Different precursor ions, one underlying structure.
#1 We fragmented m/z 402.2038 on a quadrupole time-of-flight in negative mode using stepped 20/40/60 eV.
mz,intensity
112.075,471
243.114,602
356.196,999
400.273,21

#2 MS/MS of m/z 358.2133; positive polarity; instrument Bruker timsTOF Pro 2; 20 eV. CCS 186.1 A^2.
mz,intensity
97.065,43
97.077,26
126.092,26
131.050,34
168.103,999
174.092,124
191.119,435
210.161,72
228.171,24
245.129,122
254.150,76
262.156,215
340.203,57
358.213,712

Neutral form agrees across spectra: 357.2056 from 402.2038 as [M+HCOO]-; 357.2060 from 358.2133 as [M+H]+.
Question: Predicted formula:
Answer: C20H27N3O3
Question: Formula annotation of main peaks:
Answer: from the [M+H]+ precursor, 262.156 C14H20N3O2+; 245.129 C14H17N2O2+; 191.119 C11H15N2O+; 174.092 C11H12NO+; 168.103 C9H14NO2+
Question: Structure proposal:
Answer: O=C1CC(c2ccccc2)N(C(=O)CCNC(=O)C2CCCC2)CCN1
